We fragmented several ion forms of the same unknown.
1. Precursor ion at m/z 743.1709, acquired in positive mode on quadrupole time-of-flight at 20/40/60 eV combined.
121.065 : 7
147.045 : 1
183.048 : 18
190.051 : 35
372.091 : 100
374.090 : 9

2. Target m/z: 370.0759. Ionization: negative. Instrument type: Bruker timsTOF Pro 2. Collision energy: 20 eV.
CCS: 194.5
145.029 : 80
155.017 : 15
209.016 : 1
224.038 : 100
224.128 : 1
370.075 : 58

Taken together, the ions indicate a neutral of 371.0818 from 743.1709 as [2M+H]+; 371.0832 from 370.0759 as [M-H]-.
Elemental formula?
C19H17NO5S
Fragment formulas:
from the [2M+H]+ precursor, 372.091 C19H18NO5S+, 190.051 C10H8NO3+, 183.048 C9H11O2S+
Structure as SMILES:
CC(NC(=O)c1cc(=O)c2ccccc2o1)c1ccc(S(C)(=O)=O)cc1
